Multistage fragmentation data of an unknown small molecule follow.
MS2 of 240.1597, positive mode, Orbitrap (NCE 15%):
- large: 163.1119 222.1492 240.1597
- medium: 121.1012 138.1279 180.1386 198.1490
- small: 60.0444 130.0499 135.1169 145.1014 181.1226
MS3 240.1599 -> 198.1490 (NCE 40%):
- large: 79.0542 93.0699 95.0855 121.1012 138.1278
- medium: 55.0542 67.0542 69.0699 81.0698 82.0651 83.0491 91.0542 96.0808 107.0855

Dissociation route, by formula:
C13H22NO3+ -(C2H2O)-> C11H20NO2+
So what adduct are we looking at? [M+H]+. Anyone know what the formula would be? C13H21NO3. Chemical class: Organic acids and derivatives > Carboxylic acids and derivatives > Amino acids, peptides, and analogues. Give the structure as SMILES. CCCC=CC=CCC(CC(=O)O)NC(C)=O. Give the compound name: (5E,7E)-3-acetamidoundeca-5,7-dienoic acid.
